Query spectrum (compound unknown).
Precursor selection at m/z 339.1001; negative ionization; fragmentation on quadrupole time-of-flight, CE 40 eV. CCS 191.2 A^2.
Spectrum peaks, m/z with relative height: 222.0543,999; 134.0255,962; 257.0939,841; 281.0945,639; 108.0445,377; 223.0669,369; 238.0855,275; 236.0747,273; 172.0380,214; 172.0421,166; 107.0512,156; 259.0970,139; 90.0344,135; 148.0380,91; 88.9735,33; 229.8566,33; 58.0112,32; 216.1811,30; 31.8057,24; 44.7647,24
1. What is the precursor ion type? [M-H]-
2. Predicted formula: C18H16N2O5
3. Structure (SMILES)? O=C(O)COc1cccc(NC(=O)CN2Cc3ccccc3C2=O)c1
4. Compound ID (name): 2-{3-[2-(1-oxo-2,3-dihydro-1H-isoindol-2-yl)acetamido]phenoxy}acetic acid
